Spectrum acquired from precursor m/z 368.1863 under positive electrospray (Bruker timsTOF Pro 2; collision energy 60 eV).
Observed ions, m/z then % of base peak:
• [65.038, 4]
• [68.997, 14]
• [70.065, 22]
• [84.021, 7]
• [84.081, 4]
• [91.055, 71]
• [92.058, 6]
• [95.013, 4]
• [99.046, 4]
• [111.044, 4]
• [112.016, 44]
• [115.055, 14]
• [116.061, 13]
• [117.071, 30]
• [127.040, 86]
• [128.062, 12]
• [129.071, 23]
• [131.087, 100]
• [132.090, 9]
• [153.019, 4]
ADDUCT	[M+H]+
NEUTRAL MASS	367.1784
PRECURSOR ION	C22H26NO4+
FRAGMENTS	131.087 C10H11+, 129.071 C10H9+, 127.040 C6H7O3+, 117.071 C9H9+, 116.061 C9H8+, 115.055 C9H7+, 91.055 C7H7+, 70.065 C4H8N+
DIAGNOSTIC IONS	91.055 = benzyl/tropylium, 70.065 = pyrrolinium (proline/pyrrolidine immonium)
FORMULA	C22H25NO4
RDBE	11
GROUPS	amide, methoxy, benzene ring, pyrrolidine
SMILES	COc1coc(C(=O)N2CCCC2CC2CCCc3ccccc32)cc1=O
